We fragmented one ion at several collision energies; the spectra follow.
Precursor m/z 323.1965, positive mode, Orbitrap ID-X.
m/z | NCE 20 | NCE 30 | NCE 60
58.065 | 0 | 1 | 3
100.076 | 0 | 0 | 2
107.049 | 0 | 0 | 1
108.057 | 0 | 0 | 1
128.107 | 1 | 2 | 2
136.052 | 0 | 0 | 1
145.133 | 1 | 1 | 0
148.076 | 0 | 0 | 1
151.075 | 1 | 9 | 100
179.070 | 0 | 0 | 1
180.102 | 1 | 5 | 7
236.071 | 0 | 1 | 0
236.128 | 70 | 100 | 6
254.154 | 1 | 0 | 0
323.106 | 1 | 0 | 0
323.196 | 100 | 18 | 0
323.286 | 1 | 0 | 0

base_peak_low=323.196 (C17H27N2O4+); base_peak_high=151.075 (C9H11O2+)
adduct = [M+H]+
formula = C17H26N2O4
smiles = COc1ccc(CC(=O)NCCCN2CCOCC2)cc1OC
